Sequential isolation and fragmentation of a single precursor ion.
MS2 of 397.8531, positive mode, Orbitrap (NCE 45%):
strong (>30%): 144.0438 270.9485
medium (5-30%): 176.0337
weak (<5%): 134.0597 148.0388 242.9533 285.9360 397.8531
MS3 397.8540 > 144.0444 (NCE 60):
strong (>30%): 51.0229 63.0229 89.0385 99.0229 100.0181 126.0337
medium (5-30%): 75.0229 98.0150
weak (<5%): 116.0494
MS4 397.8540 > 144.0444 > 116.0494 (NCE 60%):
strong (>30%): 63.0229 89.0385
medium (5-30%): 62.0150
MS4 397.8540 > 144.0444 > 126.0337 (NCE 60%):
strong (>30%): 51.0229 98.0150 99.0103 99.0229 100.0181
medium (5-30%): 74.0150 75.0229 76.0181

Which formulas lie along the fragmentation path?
C9H6I2NO+ -(I2)-> C9H6NO+ -(CO)-> C8H6N+
C9H6I2NO+ -(I2)-> C9H6NO+ -(H2O)-> C9H4N+
- Precursor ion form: [M+H]+
- Which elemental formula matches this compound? C9H5I2NO
- Identify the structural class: Quinolines and derivatives / Haloquinolines
- What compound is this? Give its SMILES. Oc1c(I)cc(I)c2cccnc12
- What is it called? iodoquinol
